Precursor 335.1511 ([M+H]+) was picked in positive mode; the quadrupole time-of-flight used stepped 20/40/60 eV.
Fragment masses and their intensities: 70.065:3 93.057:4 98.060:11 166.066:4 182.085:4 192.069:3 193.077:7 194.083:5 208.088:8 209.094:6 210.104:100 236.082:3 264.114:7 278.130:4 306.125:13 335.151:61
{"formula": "C19H18N4O2", "smiles": "O=C1CCC(C(=O)Nc2ccc(-n3ncc4ccccc43)cc2)CN1"}
